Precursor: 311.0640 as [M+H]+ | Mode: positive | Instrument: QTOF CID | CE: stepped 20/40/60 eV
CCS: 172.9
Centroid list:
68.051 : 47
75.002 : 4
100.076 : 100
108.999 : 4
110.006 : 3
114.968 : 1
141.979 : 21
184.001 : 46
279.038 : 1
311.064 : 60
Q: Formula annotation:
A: C12H14N4O2S2
Q: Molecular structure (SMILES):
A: COC1CNC(C(=O)Nc2nc(-c3cccs3)ns2)C1
